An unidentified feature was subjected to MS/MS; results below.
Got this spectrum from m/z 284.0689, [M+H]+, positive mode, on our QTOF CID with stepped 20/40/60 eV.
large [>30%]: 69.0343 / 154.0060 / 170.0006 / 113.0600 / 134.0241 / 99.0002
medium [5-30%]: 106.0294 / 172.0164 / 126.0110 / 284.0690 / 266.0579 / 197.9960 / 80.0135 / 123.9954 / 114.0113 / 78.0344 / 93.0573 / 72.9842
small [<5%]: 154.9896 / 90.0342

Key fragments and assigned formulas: 172.0164 C7H7ClNO2+, 170.0006 C7H5ClNO2+, 154.0060 C7H5ClNO+, 134.0241 C7H4NO2+, 126.0110 C6H5ClN+, 113.0600 C6H9O2+, 106.0294 C6H4NO+, 69.0343 C4H5O+
Label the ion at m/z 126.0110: C6H5ClN+
If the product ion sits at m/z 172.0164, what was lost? C6H8O2
Which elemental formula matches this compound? C13H14ClNO4
Best-matching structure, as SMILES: O=C(CC1CCOC1)Nc1ccc(Cl)c(C(=O)O)c1
